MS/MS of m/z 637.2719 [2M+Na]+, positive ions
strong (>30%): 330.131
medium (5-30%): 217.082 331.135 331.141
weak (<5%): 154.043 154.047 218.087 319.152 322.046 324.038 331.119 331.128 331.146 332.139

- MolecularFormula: C16H21NO5
- Fragment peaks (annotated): 330.131 C16H21NNaO5+
- Present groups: carboxylic acid; amide; benzene ring; morpholine
- What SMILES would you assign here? OC(=O)C1COCCN1C(=O)CCOc1cccc(C)c1C
- Instrument: Bruker timsTOF Pro 2
- Collision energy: stepped 20/40/60 eV
- CCS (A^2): 233.1
